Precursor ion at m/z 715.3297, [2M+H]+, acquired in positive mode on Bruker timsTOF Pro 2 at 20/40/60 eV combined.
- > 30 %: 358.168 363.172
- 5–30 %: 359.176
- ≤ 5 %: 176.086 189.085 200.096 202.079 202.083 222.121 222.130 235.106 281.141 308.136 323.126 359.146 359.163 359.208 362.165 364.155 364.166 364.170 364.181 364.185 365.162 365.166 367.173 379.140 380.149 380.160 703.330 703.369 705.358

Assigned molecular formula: C18H20FN5O2. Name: N-{3-[1-(2-cyano-3-fluorophenyl)piperidin-3-yl]-1H-pyrazol-4-yl}-2-methoxyacetamide. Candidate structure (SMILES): COCC(=O)Nc1c[nH]nc1C1CCCN(c2cccc(F)c2C#N)C1.
